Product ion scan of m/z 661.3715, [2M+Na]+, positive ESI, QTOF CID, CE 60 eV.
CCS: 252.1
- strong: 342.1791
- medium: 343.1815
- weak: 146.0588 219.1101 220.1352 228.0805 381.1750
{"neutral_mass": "319.1896", "formula": "C17H25N3O3", "smiles": "C(=O)(NC1CCC(=O)NC1C(C)(C)C)c1noc2c1CCCC2"}
